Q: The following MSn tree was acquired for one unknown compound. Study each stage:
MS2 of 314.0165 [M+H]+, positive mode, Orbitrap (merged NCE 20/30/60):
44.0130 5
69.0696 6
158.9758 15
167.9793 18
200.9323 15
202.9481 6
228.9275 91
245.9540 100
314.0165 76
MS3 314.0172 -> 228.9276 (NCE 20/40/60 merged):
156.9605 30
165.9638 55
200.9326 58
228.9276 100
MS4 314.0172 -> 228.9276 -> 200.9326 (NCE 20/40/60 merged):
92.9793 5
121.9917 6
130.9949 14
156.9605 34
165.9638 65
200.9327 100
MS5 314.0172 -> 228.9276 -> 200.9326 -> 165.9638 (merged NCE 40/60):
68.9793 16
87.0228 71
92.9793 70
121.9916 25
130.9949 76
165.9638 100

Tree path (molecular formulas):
C14H14Cl2NOS+ -(C5H11N)-> C9H3Cl2OS+ -(CO)-> C8H3Cl2S+ -(Cl)-> C8H3ClS+
- What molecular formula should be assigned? C14H13Cl2NOS
- What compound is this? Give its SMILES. O=C(NC1CCCC1)c1sc2cc(Cl)ccc2c1Cl
